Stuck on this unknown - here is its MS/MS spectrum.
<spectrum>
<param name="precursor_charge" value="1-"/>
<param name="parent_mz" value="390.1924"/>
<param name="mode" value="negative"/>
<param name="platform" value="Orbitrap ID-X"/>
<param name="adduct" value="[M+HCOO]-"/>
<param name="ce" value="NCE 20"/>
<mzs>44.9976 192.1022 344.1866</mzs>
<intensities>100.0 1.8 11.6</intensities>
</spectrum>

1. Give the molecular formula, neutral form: C20H27NO4
2. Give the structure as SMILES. o1c(C)cc(C(O)CCNC(=O)c2ccc(OCCCC)cc2)c1C
